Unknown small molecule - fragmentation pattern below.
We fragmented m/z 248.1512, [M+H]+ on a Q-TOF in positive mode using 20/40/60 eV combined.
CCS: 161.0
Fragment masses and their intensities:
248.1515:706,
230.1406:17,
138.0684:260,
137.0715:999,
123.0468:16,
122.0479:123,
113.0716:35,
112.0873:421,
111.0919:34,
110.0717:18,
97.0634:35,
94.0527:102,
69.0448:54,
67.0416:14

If [M+H]+ is correct, the neutral compound is 248.1512 - 1.0073 = 247.1439 Da.
The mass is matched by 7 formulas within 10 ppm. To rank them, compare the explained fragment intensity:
C12H17N5O +2.5 ppm, 99%
C9H18FN5O2 -2.1 ppm, 52%
C10H22N3O2P -4.2 ppm, 52%
Looks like C12H17N5O is the answer: fragments fit, +2.5 ppm, RDBE 7.
Assign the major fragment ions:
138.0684 C6H8N3O+, loss of C6H10N2
137.0715 C7H9N2O+, loss of C5H9N3
112.0873 C5H10N3+, loss of C7H8N2O
111.0919 C6H11N2+, loss of C6H7N3O
94.0527 C5H6N2+, loss of C7H12N3O
69.0448 C3H5N2+, loss of C9H13N3O
Substructures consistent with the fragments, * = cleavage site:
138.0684 *C(=O)Nc1cc(C)nn1C
137.0715 *C(=O)c1cc(C(C)C)[nH]n1
112.0873 *Nc1cc(C)nn1C
111.0919 *c1cc(C(C)C)[nH]n1
The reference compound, Cc1cc(NC(=O)c2cc(C(C)C)[nH]n2)n(C)n1, has the formula C12H17N5O.
